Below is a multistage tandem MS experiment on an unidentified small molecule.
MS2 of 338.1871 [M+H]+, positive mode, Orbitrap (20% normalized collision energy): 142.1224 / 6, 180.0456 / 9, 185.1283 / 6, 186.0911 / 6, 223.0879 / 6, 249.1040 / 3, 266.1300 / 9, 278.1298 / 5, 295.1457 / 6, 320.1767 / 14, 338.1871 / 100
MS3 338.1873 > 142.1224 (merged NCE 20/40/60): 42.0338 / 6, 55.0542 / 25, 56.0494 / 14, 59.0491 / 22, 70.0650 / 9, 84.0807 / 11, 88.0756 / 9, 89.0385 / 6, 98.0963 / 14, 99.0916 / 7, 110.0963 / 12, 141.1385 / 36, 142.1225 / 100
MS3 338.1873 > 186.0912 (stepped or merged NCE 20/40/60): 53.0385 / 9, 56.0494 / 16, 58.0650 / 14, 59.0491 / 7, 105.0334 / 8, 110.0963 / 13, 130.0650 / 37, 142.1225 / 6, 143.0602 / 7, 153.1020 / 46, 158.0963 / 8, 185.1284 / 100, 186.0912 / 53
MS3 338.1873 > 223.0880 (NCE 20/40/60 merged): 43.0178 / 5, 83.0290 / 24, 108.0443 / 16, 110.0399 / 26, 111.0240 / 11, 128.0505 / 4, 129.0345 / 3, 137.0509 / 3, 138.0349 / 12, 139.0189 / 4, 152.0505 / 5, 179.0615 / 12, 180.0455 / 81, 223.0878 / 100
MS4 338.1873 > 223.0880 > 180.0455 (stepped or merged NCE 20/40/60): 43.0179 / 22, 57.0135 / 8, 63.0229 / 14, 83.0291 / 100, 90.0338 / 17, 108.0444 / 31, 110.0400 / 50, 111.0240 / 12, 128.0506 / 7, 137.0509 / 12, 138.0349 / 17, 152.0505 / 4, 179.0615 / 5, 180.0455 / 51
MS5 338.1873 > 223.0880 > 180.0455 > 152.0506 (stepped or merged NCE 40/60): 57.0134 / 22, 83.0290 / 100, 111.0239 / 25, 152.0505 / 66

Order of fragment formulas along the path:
C17H25FN3O3+ -(C9H9FN2O2)-> C8H16NO+
C17H25FN3O3+ -(C6H13NO)-> C11H12FN2O2+ -(C2H5N)-> C9H7FNO2+ -(CO)-> C8H7FNO+
Question: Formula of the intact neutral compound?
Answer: C17H24FN3O3
Question: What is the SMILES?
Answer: CCC(CO)N1CCN(C(=O)c2cc(NC(C)=O)ccc2F)CC1
